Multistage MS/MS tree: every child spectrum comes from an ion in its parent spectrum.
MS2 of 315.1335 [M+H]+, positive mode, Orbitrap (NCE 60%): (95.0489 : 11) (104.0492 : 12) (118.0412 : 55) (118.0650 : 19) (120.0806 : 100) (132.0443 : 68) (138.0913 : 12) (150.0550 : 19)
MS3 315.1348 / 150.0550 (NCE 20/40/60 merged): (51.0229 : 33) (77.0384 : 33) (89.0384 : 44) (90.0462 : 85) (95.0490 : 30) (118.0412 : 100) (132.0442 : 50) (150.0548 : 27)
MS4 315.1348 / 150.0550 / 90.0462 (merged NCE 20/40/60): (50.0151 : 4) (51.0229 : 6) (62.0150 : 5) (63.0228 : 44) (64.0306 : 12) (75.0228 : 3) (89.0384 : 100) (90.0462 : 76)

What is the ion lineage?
C17H19N2O4+, minus C9H11NO2 gives C8H8NO2+, minus CH2NO2 gives C7H6+
What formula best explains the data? C17H18N2O4
Q: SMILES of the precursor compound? N(CCO)(C(=O)Cc1ccc(C(=O)NO)cc1)c1ccccc1
Identify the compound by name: HPOB
